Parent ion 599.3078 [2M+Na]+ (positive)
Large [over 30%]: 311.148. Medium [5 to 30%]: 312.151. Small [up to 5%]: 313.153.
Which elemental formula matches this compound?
C15H20N4O2
Instrument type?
Bruker timsTOF Pro 2
CE:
stepped 20/40/60 eV
CCS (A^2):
233.5
